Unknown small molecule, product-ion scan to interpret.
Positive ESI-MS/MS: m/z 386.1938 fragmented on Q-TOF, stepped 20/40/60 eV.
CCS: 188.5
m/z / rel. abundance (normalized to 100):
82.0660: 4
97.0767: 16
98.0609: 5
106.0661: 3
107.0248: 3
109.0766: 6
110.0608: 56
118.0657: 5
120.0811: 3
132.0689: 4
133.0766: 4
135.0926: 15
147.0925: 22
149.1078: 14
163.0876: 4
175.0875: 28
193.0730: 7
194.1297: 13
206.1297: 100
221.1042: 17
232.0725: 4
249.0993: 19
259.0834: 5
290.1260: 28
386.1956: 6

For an [M+H]+ ion, the uncharged species has mass 386.1938 - 1.0073 = 385.1865 Da.
Searched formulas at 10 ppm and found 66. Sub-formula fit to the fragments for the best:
C18H23N7O3 +0.7 ppm, 100%
C18H31N3O2S2 +2.0 ppm, 99%
C17H27N3O7 +4.2 ppm, 93%
Equal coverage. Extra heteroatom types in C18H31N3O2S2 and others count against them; C18H23N7O3 stands (+0.7 ppm, RDBE 11).
Which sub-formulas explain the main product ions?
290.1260 C13H16N5O3+, loss of C5H8N2
206.1297 C11H16N3O+, loss of C7H8N4O2
175.0875 C10H11N2O+, loss of C8H13N5O2
147.0925 C9H11N2+, loss of C9H13N5O3
110.0608 C6H8NO+, loss of C12H16N6O2
ID: Cc1c(C2C(CNc3c(C#N)c(=O)n(C)c(=O)n3C)CC(=O)N2C)cnn1C  FORMULA: C18H23N7O3
